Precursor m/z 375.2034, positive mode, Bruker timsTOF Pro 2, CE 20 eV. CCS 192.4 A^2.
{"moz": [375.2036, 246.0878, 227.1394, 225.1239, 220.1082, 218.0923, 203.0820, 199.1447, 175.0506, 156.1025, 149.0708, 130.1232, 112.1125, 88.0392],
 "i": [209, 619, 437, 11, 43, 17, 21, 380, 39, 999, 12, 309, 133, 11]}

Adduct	[M+H]+
Formula	C19H26N4O4
Smiles	COc1ccccc1-c1noc(C(C)NC(=O)N2CCC(C(C)O)CC2)n1
